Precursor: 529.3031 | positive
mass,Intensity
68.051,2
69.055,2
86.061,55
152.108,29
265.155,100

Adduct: [2M+H]+
Formula: C14H20N2O3
Fragments: 265.155 C14H21N2O3+, 152.108 C9H14NO+, 86.061 C4H8NO+
Smiles: C1(C(=O)NCCOc2ccc(C)cc2)CC(O)CN1
Instrument: Bruker timsTOF Pro 2
Collision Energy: 40 eV
Ccs: 219.8
